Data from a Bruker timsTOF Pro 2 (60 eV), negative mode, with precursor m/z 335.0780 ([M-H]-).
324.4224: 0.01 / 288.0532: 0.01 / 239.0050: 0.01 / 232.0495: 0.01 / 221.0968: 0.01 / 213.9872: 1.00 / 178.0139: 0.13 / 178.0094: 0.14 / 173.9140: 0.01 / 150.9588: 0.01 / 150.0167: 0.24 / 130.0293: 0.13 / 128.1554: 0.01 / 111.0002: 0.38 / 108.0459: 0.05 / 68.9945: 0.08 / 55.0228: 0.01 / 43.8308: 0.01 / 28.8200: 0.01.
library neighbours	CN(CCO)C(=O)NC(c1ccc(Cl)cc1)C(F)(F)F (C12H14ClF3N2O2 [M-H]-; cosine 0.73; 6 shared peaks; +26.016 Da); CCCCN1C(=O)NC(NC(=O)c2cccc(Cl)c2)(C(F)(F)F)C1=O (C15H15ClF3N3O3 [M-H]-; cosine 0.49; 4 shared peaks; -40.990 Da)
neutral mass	336.0852
formula	C14H16ClF3N2O2
fragments	213.9872 C9H3ClF2NO-; 178.0094 C9H2F2NO-; 150.0167 C5H3F3NO-
rdbe	6
groups	alcohol, urea, benzene ring, pyrrolidine, trifluoromethyl, aryl chloride
smiles	O=C(NC(c1ccc(Cl)cc1)C(F)(F)F)N1CCCC1CO
